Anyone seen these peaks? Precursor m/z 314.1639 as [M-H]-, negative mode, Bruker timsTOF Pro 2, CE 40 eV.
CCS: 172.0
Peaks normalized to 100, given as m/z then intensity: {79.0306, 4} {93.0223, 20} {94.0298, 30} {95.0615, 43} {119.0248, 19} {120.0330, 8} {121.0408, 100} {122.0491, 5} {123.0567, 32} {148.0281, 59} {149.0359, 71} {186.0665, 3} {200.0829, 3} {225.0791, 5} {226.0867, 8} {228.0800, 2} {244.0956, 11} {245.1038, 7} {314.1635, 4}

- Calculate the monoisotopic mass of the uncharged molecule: 315.1695
- Can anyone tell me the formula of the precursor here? C16H20N5O2-
- Write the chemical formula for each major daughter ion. 149.0359 C7H5N2O2-; 121.0408 C6H5N2O-; 95.0615 C5H7N2-
- Interpret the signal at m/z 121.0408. C6H5N2O-
- Proposed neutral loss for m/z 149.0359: C9H15N3
- Give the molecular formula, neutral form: C16H21N5O2
- Sum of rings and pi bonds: 9
- Detected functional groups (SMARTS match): amide; secondary amine; pyridine; pyrrolidine; pyrazole
- Canonical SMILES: c1(CNC(=O)c2[nH]nc(C)c2C)cc(OC2CCNC2)ccn1
